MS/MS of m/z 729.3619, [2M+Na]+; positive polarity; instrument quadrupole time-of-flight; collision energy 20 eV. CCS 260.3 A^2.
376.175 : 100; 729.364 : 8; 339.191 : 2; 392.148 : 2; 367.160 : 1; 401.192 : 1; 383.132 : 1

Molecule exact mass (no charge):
353.1852
What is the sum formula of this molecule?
C19H23N5O2
